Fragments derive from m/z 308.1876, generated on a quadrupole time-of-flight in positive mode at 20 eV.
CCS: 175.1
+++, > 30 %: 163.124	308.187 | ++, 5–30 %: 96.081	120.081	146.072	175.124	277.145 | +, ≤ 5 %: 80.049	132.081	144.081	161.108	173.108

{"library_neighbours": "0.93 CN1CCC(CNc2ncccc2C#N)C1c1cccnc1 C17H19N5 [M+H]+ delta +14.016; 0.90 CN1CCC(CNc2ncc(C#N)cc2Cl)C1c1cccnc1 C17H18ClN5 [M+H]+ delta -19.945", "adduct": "[M+H]+", "formula": "C18H21N5", "fragments": "277.145 C17H17N4+, 175.124 C11H15N2+, 163.124 C10H15N2+, 146.072 C8H8N3+, 96.081 C6H10N+", "neutral_losses": "CH5N (methylamine) to 277.145", "smiles": "Cc1ccc(C#N)c(NCC2CCN(C)C2c2cccnc2)n1"}
